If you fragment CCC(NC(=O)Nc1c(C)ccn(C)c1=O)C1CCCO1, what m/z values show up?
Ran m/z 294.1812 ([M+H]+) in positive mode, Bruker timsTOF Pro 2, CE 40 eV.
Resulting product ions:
165.0671=421
139.0876=999
137.0720=97
124.0641=39
113.0969=24
109.0770=51
94.0660=20
